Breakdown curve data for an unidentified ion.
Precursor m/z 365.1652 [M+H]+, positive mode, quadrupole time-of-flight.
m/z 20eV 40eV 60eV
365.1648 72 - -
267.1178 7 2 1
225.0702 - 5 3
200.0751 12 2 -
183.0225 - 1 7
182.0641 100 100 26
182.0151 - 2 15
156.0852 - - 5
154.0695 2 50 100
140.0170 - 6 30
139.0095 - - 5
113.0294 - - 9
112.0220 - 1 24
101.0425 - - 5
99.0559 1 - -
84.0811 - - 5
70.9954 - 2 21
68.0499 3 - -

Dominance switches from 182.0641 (C9H12NOS+) to 154.0695 (C8H12NS+) across the collision energy range.
Fragmentation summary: 182.0641 C9H12NOS+; 154.0695 C8H12NS+; 140.0170 C6H6NOS+; 112.0220 C5H6NS+. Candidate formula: C17H24N4O3S. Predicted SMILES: CCc1nnc(C2CC(O)CN2C(=O)c2sc(CC(C)C)nc2C)o1.
